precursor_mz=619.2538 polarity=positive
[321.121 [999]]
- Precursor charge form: [2M+Na]+
- What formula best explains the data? C17H18N2O3
- What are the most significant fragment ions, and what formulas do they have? 321.121 C17H18N2NaO3+
- Which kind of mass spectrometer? Bruker timsTOF Pro 2
- Which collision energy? stepped 20/40/60 eV
- Collision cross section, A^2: 239.7
